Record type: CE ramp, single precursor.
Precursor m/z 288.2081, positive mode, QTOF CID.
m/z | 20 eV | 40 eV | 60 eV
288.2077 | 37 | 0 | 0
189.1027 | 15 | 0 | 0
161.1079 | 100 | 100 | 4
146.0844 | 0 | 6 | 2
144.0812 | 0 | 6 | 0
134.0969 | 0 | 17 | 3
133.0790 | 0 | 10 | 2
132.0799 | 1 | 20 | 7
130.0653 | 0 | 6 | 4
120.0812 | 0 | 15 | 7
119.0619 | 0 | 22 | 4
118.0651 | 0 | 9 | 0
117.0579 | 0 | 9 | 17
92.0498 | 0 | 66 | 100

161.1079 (C10H13N2+) rules the low-energy spectrum, and 92.0498 (C6H6N+) rules the high-energy one.
1. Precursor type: [M+H]+
2. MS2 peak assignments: 189.1027 C11H13N2O+; 161.1079 C10H13N2+; 132.0799 C9H10N+; 120.0812 C8H10N+; 119.0619 C7H7N2+; 117.0579 C8H7N+; 92.0498 C6H6N+
3. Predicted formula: C17H25N3O
4. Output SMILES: CC1CCCN(C(=O)CN(Cc2ccccn2)C2CC2)C1
